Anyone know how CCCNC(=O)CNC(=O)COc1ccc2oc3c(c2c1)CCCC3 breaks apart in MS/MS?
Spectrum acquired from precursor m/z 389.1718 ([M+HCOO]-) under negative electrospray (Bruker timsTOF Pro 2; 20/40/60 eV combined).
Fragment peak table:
big peaks, > 30 %	343.1662; 187.0761
mid-size peaks, 5–30 %	285.1597; 258.1137; 244.0975; 226.0869; 159.0452; 116.0720
small peaks, ≤ 5 %	200.1072; 186.0916; 156.0664; 113.0727
Ion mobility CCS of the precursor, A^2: 193.0
